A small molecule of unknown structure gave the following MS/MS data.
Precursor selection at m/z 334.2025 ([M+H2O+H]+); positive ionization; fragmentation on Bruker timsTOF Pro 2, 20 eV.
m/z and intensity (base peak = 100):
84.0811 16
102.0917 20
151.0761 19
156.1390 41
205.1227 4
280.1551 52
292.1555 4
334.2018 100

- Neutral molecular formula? C17H22FN5
- Best-matching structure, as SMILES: c1nc(CC)c(F)c(N2CCCC2c2nc3c([nH]2)CCCC3)n1
